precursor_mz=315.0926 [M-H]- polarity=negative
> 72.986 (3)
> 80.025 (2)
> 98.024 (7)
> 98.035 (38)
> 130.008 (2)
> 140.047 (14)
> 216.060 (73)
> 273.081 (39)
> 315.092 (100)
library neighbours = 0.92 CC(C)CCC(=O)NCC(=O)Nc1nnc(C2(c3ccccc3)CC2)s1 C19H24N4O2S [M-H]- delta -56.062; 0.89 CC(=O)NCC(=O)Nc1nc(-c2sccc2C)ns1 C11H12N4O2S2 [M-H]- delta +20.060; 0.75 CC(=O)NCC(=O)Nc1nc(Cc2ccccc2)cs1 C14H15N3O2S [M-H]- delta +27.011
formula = C15H16N4O2S
smiles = n1nc(C2(c3ccccc3)CC2)sc1NC(=O)CNC(C)=O
instrument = Bruker timsTOF Pro 2
collision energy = stepped 20/40/60 eV
ccs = 183.0
